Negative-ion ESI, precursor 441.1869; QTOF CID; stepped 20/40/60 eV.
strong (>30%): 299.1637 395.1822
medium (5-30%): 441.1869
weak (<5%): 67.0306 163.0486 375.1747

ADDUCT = [M+HCOO]-
NEUTRAL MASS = 396.1885
PRECURSOR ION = C19H24F3N6O3-
FRAGMENTS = 395.1822 C18H22F3N6O-
NEUTRAL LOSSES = CH2O2 (formic acid from the adduct) to 395.1822
FORMULA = C18H23F3N6O
RDBE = 9
GROUPS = amide, tertiary amine, pyridine, piperazine, pyrazole, trifluoromethyl
SMILES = CN1CCN(c2ncccc2CNC(=O)c2cnn(CCC(F)(F)F)c2)CC1
NAME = N-{[2-(4-methylpiperazin-1-yl)pyridin-3-yl]methyl}-1-(3,3,3-trifluoropropyl)-1H-pyrazole-4-carboxamide
